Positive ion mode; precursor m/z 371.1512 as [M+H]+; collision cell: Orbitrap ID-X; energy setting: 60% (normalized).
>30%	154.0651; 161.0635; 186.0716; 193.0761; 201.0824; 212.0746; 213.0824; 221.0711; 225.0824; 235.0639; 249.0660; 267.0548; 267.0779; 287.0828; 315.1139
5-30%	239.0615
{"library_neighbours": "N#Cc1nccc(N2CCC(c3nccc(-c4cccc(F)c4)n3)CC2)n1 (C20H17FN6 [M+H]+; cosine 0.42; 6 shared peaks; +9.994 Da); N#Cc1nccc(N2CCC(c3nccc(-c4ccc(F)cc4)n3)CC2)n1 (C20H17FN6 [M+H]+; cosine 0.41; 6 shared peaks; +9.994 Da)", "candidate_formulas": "C15H24F2O8 (0.0 ppm), C19H19FN4O3 (-0.5 ppm), C12H24F5N2O3P (-1.5 ppm), C14H20ClFN8O (+1.8 ppm); 46 CHNOPSFCl formulas within 5 ppm", "formula": "C19H19FN4O3", "precursor_ion": "C19H20FN4O3+", "fragments": "161.0635 C10H8FN+", "groups": "ester; benzene ring; pyridine; aryl fluoride", "smiles": "c12cc(-n3cc(C4CC4)nn3)c(F)cc1c(=O)c(C(=O)OCC)cn2CC", "name": "ethyl 7-(4-cyclopropyl-1H-1,2,3-triazol-1-yl)-1-ethyl-6-fluoro-4-oxo-1,4-dihydroquinoline-3-carboxylate"}
